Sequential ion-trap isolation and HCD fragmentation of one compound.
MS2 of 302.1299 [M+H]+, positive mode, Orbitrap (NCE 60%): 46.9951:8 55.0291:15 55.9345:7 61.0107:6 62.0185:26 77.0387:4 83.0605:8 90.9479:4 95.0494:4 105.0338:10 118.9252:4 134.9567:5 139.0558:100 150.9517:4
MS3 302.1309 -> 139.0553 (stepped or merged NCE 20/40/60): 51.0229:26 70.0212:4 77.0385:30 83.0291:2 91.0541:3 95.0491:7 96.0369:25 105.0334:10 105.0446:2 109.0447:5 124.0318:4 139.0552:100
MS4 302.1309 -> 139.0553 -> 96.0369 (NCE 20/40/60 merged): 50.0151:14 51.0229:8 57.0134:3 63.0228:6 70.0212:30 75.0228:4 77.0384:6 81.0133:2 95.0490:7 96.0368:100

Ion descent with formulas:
C16H17FN3O2+ -(C8H9N3O)-> C8H8FO+ -(C2H3O)-> C6H5F+
Formula: C16H16FN3O2
Smiles: CCc1noc(-c2cccn2Cc2ccc(OC)c(F)c2)n1
Name: 3-ETHYL-5-{1-[(3-FLUORO-4-METHOXYPHENYL)METHYL]-1H-PYRROL-2-YL}-1,2,4-OXADIAZOLE
